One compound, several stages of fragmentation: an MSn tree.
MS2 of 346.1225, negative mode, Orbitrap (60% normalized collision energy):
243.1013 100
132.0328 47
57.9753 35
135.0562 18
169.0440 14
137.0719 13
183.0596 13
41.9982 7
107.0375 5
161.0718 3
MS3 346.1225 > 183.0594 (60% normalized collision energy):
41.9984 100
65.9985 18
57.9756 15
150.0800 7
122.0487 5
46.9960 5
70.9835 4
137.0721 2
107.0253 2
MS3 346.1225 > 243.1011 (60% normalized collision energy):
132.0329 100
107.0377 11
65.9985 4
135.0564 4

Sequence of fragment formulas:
C17H20N3O3S- -(C9H9NO2)-> C8H11N2OS-
Which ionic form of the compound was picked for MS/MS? [M-H]-
Which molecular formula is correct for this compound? C17H21N3O3S
Inferred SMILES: CCCc1cc(=O)nc(SCC(=O)Nc2ccc(OCC)cc2)[nH]1
